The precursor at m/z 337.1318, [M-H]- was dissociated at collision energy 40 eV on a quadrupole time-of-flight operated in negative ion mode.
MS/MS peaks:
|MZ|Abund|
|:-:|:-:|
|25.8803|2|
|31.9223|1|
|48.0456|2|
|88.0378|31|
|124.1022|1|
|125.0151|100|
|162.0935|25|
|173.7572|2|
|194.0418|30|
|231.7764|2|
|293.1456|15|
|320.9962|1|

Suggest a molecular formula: C17H23ClN2O3. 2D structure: Cc1cc(C(=O)N2CCCC(N(C)CC(=O)O)CC2)ccc1Cl.
